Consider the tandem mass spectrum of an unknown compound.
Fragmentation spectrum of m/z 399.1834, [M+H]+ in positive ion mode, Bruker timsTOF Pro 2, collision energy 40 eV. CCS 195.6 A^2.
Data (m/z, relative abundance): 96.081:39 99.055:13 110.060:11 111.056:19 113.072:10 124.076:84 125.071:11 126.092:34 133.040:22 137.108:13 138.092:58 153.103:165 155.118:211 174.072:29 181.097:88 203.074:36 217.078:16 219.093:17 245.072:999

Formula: C21H23FN4O3
Smiles: c1(Oc2ccc(F)cc2)cc(CNC(=O)N2CCCC3C(=O)N(C)CC32)ccn1
